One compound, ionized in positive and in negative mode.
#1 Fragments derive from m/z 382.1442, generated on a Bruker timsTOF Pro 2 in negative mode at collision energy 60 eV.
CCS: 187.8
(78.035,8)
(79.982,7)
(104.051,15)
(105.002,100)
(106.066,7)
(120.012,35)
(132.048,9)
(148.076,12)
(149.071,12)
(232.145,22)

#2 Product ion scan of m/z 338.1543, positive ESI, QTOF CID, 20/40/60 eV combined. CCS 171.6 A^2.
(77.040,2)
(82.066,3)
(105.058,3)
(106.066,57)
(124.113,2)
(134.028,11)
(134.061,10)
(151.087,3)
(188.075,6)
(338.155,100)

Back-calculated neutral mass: 337.1460 from 382.1442 as [M+HCOO]-; 337.1470 from 338.1543 as [M+H]+.
{"formula": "C16H23N3O3S", "fragments": "from the [M+HCOO]- precursor, 232.145 C13H18N3O-; 149.071 C8H9N2O-; 120.012 C3H6NO2S-; 105.002 C3H5O2S-; 104.051 C7H6N-", "name": "N-[1-(cyclopropanesulfonyl)piperidin-4-yl]-3-(pyridin-4-yl)propanamide", "smiles": "O=C(CCc1ccncc1)NC1CCN(S(=O)(=O)C2CC2)CC1"}
